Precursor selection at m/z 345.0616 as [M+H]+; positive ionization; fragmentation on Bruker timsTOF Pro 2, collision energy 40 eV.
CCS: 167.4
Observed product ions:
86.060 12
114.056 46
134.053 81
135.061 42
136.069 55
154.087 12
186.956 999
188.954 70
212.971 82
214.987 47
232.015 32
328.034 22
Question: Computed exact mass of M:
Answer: 344.0536
Question: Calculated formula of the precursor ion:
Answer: C14H19BrFN2O2+
Question: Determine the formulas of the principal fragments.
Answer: 232.015 C9H12BrFN+, 214.987 C9H9BrF+, 212.971 C9H7BrF+, 186.956 C7H5BrF+, 136.069 C9H9F+, 135.061 C9H8F+, 134.053 C9H7F+, 114.056 C5H8NO2+
Question: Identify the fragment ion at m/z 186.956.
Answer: C7H5BrF+
Question: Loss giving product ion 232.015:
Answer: C5H7NO2
Question: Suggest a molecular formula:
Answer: C14H18BrFN2O2
Question: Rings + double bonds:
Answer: 6
Question: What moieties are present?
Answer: amide; benzene ring; aryl fluoride; aryl bromide
Question: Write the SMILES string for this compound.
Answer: CC(CC(N)=O)C(=O)NCCCc1ccc(Br)cc1F
